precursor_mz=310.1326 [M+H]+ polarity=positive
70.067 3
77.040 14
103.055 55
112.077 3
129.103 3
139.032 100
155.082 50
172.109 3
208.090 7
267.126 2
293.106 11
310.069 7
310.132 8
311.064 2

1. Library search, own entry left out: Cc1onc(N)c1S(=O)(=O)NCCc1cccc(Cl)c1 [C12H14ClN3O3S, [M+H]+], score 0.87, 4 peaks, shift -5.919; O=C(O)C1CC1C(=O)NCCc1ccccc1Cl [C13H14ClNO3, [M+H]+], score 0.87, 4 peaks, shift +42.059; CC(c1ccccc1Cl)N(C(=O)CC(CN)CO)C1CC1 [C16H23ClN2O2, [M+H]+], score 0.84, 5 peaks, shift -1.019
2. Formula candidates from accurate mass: C8H20ClN9S (+0.8 ppm), C13H25ClNO3P (-2.4 ppm), C15H20ClN3O2 (+3.0 ppm), C8H14F3N9O (-6.5 ppm), C10H17F6N3O (-7.3 ppm); 33 CHNOPSFCl formulas within 10 ppm
3. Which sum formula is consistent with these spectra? C15H20ClN3O2
4. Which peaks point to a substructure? 77.040 = phenyl
5. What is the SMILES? CC(c1ccccc1Cl)N(CCC(=O)NC(N)=O)C1CC1
6. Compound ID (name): (3-{[1-(2-chlorophenyl)ethyl](cyclopropyl)amino}propanoyl)urea
7. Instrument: Bruker timsTOF Pro 2
8. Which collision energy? stepped 20/40/60 eV
9. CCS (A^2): 167.3
